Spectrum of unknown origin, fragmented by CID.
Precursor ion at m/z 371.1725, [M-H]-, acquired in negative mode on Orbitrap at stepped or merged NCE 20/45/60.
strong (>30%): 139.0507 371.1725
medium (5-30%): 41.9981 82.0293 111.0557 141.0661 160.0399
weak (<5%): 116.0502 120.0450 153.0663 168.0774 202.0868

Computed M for [M-H]-: 371.1725 + 1.0073 = 372.1798
Against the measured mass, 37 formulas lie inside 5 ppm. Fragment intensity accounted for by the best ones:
C19H24N4O4 +0.1 ppm, 100%
C12H24N10O2S -1.8 ppm, 100%
C14H25ClN8O2 +2.4 ppm, 100%
C13H25N8O3P +2.8 ppm, 100%
Coverage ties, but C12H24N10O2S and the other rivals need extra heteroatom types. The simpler C19H24N4O4 is right (+0.1 ppm; RDBE 10).
Going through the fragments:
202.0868 C12H12NO2-, loss of C7H11N3O2
168.0774 C7H10N3O2-, loss of C12H13NO2
160.0399 C9H6NO2-, loss of C10H17N3O2
141.0661 C6H9N2O2-, loss of C13H14N2O2
139.0507 C6H7N2O2-, loss of C13H16N2O2
111.0557 C5H7N2O-, loss of C14H16N2O3
41.9981 CNO-, loss of C18H23N3O3; cyanate
Fragment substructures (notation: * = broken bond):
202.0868 *C(=O)C(NC(=O)c1ccccc1)C(C)C
168.0774 *NCc1cc(=O)n(C)c(=O)n1C
160.0399 *C(=O)C(*)NC(=O)c1ccccc1
141.0661 *c1cc(=O)n(C)c(=O)n1C
The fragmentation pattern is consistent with CC(C)C(NC(=O)c1ccccc1)C(=O)NCc1cc(=O)n(C)c(=O)n1C, formula C19H24N4O4.
Isomers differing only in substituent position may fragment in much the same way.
